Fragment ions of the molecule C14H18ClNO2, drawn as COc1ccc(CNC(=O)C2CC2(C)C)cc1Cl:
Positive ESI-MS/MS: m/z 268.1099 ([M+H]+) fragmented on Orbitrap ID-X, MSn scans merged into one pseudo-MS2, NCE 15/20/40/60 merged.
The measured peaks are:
41.0386	55
51.0229	468
67.0541	33
69.0698	47
77.0385	295
95.0491	198
97.0647	331
105.0334	185
126.0912	42
155.0258	999
268.1100	68
